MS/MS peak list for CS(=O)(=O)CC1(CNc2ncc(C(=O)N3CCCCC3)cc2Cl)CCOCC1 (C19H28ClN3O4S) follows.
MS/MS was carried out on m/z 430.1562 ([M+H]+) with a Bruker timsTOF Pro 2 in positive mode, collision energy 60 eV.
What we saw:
strong (>30%): 79.054 81.070 84.081 140.014 155.002 169.017 238.081 252.090
medium (5-30%): 77.039 91.054 240.087 291.124 345.067
Ion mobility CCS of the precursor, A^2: 203.5
